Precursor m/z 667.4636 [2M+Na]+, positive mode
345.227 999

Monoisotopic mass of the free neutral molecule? 322.2369. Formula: C17H30N4O2. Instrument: Bruker timsTOF Pro 2. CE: 60 eV. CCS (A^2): 285.3.
